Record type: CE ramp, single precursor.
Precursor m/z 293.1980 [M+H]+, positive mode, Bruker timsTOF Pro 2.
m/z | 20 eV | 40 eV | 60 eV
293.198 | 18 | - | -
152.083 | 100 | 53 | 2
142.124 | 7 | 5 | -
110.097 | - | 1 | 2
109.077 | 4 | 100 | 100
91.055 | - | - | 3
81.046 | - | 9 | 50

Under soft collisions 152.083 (C7H10N3O+) leads; under hard collisions 109.077 (C6H9N2+) leads.
- Interpreted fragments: 152.083 C7H10N3O+, 109.077 C6H9N2+, 81.046 C4H5N2+
- What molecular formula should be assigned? C15H24N4O2
- Give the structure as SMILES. CCn1ccnc1CNC(=O)N1CC(C)(C)C2COCC21
